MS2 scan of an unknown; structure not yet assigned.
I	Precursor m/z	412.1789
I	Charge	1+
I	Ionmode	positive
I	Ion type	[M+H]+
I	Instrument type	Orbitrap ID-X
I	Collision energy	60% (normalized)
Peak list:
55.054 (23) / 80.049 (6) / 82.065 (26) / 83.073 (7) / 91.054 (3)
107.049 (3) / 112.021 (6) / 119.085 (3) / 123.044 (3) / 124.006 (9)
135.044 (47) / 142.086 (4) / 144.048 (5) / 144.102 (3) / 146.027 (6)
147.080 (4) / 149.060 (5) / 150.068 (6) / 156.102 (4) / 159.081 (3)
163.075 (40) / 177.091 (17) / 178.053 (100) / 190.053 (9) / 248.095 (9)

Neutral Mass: 411.1716
Precursor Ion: C20H30NO6S+
Fragments: 248.095 C10H18NO4S+, 190.053 C7H12NO3S+, 178.053 C6H12NO3S+, 177.091 C11H13O2+, 163.075 C10H11O2+, 135.044 C8H7O2+, 82.065 C5H8N+, 55.054 C4H7+
Formula: C20H29NO6S
Rdbe: 7
Groups: ester, methoxy, sulfonamide, benzene ring, piperidine
Smiles: CC1(C)Cc2cccc(OCCCS(=O)(=O)N3CCC(C(=O)OC)CC3)c2O1
